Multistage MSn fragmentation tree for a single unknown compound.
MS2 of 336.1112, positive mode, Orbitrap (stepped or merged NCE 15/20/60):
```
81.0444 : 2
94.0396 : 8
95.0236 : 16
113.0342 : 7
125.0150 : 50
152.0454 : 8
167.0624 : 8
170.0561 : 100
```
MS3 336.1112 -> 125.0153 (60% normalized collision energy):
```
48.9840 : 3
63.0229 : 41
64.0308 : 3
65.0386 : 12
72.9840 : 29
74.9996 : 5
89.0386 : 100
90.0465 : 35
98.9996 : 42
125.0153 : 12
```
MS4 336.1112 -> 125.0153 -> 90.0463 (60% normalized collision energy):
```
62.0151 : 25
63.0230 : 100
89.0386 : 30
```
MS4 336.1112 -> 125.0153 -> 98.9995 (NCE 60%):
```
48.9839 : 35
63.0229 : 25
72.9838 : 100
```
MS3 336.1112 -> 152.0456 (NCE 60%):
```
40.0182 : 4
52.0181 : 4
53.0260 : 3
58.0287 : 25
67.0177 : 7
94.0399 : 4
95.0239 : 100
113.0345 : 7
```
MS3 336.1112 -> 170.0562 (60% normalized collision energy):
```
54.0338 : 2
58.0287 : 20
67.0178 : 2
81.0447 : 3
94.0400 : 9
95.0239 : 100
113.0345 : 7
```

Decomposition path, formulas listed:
C16H19ClN3O3+ -(C9H13N3O3)-> C7H6Cl+ -(Cl)-> C7H6+
C16H19ClN3O3+ -(C9H13N3O3)-> C7H6Cl+ -(C2H2)-> C5H4Cl+
C16H19ClN3O3+ -(C10H13ClO)-> C6H6N3O2+
C16H19ClN3O3+ -(C10H11Cl)-> C6H8N3O3+
{"adduct": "[M+H]+", "formula": "C16H18ClN3O3", "smiles": "CC(C)(Cc1ccccc1Cl)NC(=O)Cn1ccc(C(=O)O)n1"}
